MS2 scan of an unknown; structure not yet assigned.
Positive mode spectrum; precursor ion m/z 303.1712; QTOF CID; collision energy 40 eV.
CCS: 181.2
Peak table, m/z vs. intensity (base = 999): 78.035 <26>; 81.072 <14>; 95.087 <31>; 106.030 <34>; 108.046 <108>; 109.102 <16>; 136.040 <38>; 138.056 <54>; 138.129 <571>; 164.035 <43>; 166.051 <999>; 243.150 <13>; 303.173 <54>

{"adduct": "[M+H]+", "formula": "C17H22N2O3", "smiles": "C1CC2(CCCCC2)CN1C(=O)c1cncc(C(=O)OC)c1"}
